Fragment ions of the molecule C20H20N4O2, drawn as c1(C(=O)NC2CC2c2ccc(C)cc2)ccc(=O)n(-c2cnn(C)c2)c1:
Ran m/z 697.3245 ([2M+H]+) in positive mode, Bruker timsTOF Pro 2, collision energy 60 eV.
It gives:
+++ (30-100%):
204.0767 [C10H10N3O2+] 252.1008 [C16H14NO2+] 349.1658 [C20H21N4O2+]
++ (5-30%):
149.0344 [C7H5N2O2+] 161.0441 226.0883
